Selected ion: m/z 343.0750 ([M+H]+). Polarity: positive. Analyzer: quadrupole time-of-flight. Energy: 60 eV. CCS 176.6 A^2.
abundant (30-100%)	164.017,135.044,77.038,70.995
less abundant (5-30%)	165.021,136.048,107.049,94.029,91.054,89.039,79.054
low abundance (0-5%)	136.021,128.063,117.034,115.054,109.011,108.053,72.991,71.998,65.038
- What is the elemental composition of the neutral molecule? C17H14N2O4S
- Molecular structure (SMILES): O=C(Cc1csc(-c2ccoc2)n1)NCc1cccc(C(=O)O)c1
